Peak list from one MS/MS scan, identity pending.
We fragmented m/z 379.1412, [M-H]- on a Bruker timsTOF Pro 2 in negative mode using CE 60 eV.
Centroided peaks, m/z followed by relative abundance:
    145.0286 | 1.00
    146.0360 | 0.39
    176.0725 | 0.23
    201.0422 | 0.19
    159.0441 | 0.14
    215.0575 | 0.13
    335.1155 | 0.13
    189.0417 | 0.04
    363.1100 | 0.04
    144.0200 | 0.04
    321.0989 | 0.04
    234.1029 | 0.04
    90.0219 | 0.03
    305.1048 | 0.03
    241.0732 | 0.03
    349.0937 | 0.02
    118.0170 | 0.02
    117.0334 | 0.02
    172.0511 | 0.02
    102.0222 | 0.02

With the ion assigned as [M-H]-, the free molecule has mass 379.1412 + 1.0073 = 380.1485.
Of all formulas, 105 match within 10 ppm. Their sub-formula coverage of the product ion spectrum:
C20H20N4O4 +0.1 ppm, 100%
C18H22F2N4OS +0.6 ppm, 100%
C13H20N10O2S -1.7 ppm, 100%
C16H24F3N2O3P +2.1 ppm, 100%
C14H21N8O3P +2.8 ppm, 100%
Parsimony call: C20H20N4O4 (+0.1 ppm, RDBE 13) beats C13H20N10O2S, which covers the fragments equally but needs more heteroatom kinds.
Annotated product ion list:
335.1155 C18H15N4O3-, loss of C2H4O
215.0575 C10H7N4O2-, loss of C10H12O2
201.0422 C9H5N4O2-, loss of C11H14O2
176.0725 C10H10NO2-, loss of C10H9N3O2
159.0441 C10H7O2-, loss of C10H12N4O2
146.0360 C7H4N3O-, loss of C13H15NO3
145.0286 C9H5O2-, loss of C11H14N4O2
Cleavage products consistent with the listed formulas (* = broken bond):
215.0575 *CCN(*)C(=O)c1cc2c(=O)[nH]cnc2cn1
201.0422 *CN(*)C(=O)c1cc2c(=O)[nH]cnc2cn1
146.0360 *c1cc2c(=O)[nH]cnc2cn1
Identified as COc1ccc(C2CCCN2C(=O)c2cc3c(=O)[nH]cnc3cn2)cc1OC (molecular formula C20H20N4O4).
